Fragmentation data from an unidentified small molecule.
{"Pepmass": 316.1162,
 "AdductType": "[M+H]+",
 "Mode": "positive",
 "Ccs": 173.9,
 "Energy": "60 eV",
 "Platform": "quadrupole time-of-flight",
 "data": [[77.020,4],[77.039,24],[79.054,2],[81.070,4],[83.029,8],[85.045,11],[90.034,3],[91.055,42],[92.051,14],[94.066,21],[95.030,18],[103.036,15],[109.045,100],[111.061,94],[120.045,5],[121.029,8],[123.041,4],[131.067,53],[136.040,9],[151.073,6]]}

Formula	C15H16F3NO3
Groups	carboxylic acid; amide; benzene ring; trifluoromethyl
Smiles	O=C(O)c1cccc(NC(=O)C2CCCC(C(F)(F)F)C2)c1
